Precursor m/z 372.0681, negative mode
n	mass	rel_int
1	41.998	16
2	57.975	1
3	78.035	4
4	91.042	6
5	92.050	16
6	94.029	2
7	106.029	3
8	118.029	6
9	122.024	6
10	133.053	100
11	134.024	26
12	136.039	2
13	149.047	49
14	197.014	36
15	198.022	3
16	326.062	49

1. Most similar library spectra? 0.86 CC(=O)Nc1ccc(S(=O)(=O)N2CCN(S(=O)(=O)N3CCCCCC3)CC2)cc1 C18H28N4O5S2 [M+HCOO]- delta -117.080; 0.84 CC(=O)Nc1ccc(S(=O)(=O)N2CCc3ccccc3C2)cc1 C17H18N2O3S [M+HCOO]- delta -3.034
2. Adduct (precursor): [M+HCOO]-
3. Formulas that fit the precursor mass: C14H10FN7S (-1.1 ppm), C11H8F3N7O2 (+2.3 ppm), C16H11ClFN5 (+3.7 ppm), C13H17N3O3S2 (-3.8 ppm), C11H11F2N7OS (-4.6 ppm); 39 CHNOPSFCl formulas within 5 ppm
4. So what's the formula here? C13H17N3O3S2
5. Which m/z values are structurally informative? 41.998 = cyanate
6. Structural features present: amide, sulfonamide, thioether, benzene ring
7. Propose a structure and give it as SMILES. CCSC1=NCCN1S(=O)(=O)c1ccc(NC(C)=O)cc1
8. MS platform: Orbitrap ID-X, MSn scans merged into one pseudo-MS2
9. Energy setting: merged NCE 15/20/40/60
